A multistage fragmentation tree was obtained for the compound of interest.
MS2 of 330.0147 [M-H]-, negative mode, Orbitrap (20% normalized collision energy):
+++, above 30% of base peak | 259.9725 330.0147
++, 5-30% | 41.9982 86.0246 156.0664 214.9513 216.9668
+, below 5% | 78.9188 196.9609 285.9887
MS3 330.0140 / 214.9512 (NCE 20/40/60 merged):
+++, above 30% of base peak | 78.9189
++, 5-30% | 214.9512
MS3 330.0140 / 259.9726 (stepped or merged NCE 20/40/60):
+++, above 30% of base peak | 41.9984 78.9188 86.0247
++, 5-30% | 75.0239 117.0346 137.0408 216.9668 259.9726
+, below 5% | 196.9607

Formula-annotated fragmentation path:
C13H14BrFNO3-, minus C5H9NO2 gives C8H5BrFO-
C13H14BrFNO3-, minus C4H6O gives C9H8BrFNO2-
Give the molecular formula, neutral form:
C13H15BrFNO3
Structure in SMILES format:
CC(O)(C(=O)NC1CC(O)C1)c1ccc(F)c(Br)c1
